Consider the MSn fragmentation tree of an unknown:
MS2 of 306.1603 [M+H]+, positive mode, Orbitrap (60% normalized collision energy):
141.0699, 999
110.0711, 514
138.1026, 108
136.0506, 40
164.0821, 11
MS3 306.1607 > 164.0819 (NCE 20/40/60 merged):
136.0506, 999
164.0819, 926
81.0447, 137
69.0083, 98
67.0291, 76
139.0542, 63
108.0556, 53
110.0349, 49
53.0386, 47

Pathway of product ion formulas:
C19H20N3O+ -(C11H10)-> C8H10N3O+
Which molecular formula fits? C19H19N3O. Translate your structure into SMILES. c12ccccc1ccc(CC(=O)Nc1cc(C3CCC3)[nH]n1)c2. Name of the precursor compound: CDK5 inhibitor 20-223.
